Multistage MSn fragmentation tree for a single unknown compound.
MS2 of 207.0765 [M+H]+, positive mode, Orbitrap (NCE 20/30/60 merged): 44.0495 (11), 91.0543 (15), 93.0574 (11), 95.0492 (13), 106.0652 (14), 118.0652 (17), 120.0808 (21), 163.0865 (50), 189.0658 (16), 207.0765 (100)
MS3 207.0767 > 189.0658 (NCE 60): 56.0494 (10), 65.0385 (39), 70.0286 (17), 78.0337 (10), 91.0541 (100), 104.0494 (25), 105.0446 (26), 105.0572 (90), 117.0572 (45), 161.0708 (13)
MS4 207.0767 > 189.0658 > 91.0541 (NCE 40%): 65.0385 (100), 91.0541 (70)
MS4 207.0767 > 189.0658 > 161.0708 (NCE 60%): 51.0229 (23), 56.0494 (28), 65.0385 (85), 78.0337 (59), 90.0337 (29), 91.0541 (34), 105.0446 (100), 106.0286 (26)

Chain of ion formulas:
C10H11N2O3+ -(H2O)-> C10H9N2O2+ -(CO)-> C9H9N2O+
Deduce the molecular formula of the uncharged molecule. C10H10N2O3
What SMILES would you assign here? O=C(O)c1ccc(N2CCNC2=O)cc1
